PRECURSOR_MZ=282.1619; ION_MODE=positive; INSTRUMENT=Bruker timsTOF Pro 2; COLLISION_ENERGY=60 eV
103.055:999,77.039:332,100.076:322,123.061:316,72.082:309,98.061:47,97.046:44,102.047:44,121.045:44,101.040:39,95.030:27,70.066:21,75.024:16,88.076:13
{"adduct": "[M+H]+", "neutral_mass": "281.1540", "candidate_formulas": "C16H24ClNO (-0.1 ppm), C14H20FN3O2 (+2.4 ppm), C12H25FNO3P (-3.5 ppm), C13H25ClFNO2 (-4.1 ppm), C17H19N3O (+6.4 ppm); 13 CHNOPSFCl formulas within 10 ppm", "formula": "C14H20FN3O2", "smiles": "CC(C)(CNC(=O)NCCc1ccc(F)cc1)C(N)=O", "name": "3-({[2-(4-fluorophenyl)ethyl]carbamoyl}amino)-2,2-dimethylpropanamide"}
